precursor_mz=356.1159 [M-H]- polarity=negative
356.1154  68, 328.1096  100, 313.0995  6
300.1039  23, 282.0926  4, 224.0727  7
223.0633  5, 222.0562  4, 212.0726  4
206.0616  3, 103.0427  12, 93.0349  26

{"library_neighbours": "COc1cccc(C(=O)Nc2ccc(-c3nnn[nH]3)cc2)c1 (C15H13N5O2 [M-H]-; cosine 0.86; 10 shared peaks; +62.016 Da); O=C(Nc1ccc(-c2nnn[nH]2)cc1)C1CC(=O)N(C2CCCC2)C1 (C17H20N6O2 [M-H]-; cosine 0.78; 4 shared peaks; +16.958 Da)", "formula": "C20H15N5O2", "precursor_ion": "C20H14N5O2-", "name": "3-phenoxy-N-[3-(1H-1,2,3,4-tetrazol-5-yl)phenyl]benzamide", "smiles": "O=C(Nc1cccc(-c2nnn[nH]2)c1)c1cccc(Oc2ccccc2)c1", "instrument": "Bruker timsTOF Pro 2", "collision_energy": "stepped 20/40/60 eV", "ccs": "180.7"}
